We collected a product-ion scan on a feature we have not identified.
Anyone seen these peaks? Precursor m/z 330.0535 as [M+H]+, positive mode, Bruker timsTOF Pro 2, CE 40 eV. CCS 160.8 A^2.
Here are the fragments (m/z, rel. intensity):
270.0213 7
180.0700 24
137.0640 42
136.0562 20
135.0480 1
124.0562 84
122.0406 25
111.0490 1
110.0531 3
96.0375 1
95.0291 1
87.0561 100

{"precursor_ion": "C10H12F4N3O3S+", "fragments": "270.0213 C9H8F4NO2S+; 137.0640 C8H8FN+; 136.0562 C8H7FN+; 124.0562 C7H7FN+; 122.0406 C7H5FN+; 87.0561 C3H7N2O+", "formula": "C10H11F4N3O3S", "rdbe": "5", "groups": "aniline nitrogen; urea; benzene ring; trifluoromethyl; aryl fluoride", "smiles": "NC(=O)NCCNc1ccc(F)cc1S(=O)(=O)C(F)(F)F", "name": "{2-[(4-fluoro-2-trifluoromethanesulfonylphenyl)amino]ethyl}urea"}
